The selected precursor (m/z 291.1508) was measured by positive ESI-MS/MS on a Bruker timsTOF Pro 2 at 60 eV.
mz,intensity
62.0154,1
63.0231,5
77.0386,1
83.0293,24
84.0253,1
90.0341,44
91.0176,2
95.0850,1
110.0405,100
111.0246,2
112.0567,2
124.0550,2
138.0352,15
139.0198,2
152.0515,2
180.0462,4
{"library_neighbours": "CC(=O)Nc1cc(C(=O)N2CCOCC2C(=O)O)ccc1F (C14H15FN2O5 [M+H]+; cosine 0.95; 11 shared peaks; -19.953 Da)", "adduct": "[M+H-CH3OH]+", "candidate_formulas": "C17H23FN2O3 (+1.5 ppm), C13H22N8S (+2.9 ppm), C11H24FN6O2P (+4.7 ppm); 28 CHNOPSFCl formulas within 10 ppm", "formula": "C17H23FN2O3", "fragments": "138.0352 C7H5FNO+; 110.0405 C6H5FN+; 90.0341 C6H4N+", "smiles": "COC1(C)CC(NC(=O)c2ccc(F)c(NC(C)=O)c2)C1(C)C", "name": "3-acetamido-4-fluoro-N-(3-methoxy-2,2,3-trimethylcyclobutyl)benzamide"}
